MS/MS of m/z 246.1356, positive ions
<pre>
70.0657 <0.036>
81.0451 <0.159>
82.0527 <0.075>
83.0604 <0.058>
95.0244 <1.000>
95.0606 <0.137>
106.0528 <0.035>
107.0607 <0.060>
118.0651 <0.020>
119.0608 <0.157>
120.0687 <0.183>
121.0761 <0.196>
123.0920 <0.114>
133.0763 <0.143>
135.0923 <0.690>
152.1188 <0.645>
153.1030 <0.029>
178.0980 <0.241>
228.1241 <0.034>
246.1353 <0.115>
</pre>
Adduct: [M+H]+
Formula: C12H15N5O
Rdbe: 8
Smiles: O=C(NCC1CCc2nccn2C1)c1cc[nH]n1
Instrument: Bruker timsTOF Pro 2
Collision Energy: 40 eV
Ccs: 154.7
